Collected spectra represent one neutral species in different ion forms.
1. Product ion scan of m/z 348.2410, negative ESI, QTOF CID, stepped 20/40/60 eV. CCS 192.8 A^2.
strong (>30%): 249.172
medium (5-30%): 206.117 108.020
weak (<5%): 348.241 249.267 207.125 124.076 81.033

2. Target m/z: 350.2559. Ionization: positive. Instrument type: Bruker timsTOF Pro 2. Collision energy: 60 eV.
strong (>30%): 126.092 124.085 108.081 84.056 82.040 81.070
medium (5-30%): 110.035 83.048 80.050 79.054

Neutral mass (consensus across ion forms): 349.2483 from 348.2410 as [M-H]-, 349.2486 from 350.2559 as [M+H]+
- Identify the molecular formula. C18H31N5O2
- Annotate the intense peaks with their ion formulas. from the [M+H]+ precursor, 126.092 C7H12NO+, 124.085 C6H10N3+, 84.056 C3H6N3+, 82.040 C3H4N3+, 81.070 C6H9+
- Elucidated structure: CC(C)CNC(=O)N1CCCC(CC(=O)Nc2cnn(C(C)C)c2)C1
- Any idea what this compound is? N-(2-methylpropyl)-3-({[1-(propan-2-yl)-1H-pyrazol-4-yl]carbamoyl}methyl)piperidine-1-carboxamide
